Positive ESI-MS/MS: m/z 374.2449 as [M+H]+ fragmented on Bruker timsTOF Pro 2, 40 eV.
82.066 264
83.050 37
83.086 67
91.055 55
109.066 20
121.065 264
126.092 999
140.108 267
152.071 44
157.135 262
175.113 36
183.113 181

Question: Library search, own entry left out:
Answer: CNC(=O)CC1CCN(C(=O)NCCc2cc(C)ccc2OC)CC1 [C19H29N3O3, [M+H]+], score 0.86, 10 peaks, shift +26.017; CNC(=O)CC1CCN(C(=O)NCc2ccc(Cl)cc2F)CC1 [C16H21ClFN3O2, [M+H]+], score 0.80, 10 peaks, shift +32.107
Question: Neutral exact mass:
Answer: 373.2365
Question: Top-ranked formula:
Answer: C21H31N3O3
Question: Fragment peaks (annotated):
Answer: 157.135 C8H17N2O+, 140.108 C8H14NO+, 126.092 C7H12NO+, 121.065 C8H9O+, 82.066 C5H8N+
Question: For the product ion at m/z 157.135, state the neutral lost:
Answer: C13H15NO2
Question: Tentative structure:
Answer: CNC(=O)CC1CCN(C(=O)NCC2(c3ccccc3OC)CCC2)CC1
Question: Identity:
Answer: N-{[1-(2-methoxyphenyl)cyclobutyl]methyl}-4-[(methylcarbamoyl)methyl]piperidine-1-carboxamide
